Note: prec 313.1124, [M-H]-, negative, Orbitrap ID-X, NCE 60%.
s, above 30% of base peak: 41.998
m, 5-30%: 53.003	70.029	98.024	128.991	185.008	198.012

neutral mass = 314.1197
candidate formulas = C15H20ClFN2O2 (-0.2 ppm), C16H18N4OS (-1.5 ppm), C17H24Cl2O (-2.4 ppm), C18H19ClN2O (+3.5 ppm); 20 CHNOPSFCl formulas within 5 ppm
formula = C15H20ClFN2O2
precursor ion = C15H19ClFN2O2-
fragments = 198.012 C9H6ClFNO-; 128.991 C6H3ClF-; 98.024 C4H4NO2-; 70.029 C3H4NO-; 53.003 C3HO-; 41.998 CNO-
diagnostic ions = 41.998 = cyanate
smiles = O=C(NC(CO)CN1CCCCC1)c1cc(F)cc(Cl)c1
